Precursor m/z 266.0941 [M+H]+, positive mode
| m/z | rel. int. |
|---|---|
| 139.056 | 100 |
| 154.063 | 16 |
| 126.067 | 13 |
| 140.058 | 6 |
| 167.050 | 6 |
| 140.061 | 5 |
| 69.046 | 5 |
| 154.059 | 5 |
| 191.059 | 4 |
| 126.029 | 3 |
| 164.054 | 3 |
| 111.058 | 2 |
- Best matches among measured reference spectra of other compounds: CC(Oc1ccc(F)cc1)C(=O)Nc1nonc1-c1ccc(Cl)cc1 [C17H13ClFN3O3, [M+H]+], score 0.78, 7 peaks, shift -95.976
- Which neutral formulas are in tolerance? C7H15F4N3OS (-1.4 ppm), C12H12FN3O3 (+2.1 ppm), C11H17ClFNO3 (-4.8 ppm), C7H13ClFN7O (+5.3 ppm); 24 CHNOPSFCl formulas within 10 ppm
- Neutral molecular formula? C12H12FN3O3
- Peak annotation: 167.050 C9H8FO2+, 139.056 C8H8FO+, 126.029 C4H4N3O2+
- Predicted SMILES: Cc1nonc1NC(=O)C(C)Oc1ccc(F)cc1
- Can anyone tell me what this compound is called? 2-(4-fluorophenoxy)-N-(4-methyl-1,2,5-oxadiazol-3-yl)propanamide
- Instrument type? Bruker timsTOF Pro 2
- Collision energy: 20 eV
- Collision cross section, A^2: 157.3
